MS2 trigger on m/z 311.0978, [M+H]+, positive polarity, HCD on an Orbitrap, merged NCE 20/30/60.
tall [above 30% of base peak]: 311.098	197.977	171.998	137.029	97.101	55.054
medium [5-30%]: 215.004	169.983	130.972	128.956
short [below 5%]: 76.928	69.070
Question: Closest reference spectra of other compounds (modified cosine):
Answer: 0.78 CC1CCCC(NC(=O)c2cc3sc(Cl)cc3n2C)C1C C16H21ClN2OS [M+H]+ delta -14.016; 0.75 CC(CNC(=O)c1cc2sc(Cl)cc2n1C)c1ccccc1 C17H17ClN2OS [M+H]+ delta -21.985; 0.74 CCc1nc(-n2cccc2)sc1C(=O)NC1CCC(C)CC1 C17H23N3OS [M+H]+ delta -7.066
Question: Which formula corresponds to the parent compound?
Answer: C15H19ClN2OS
Question: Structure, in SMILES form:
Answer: Cn1c(C(=O)NC2CCCCCC2)cc2sc(Cl)cc21
Question: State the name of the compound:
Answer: 2-chloro-N-cycloheptyl-4-methyl-4H-thieno[3,2-b]pyrrole-5-carboxamide
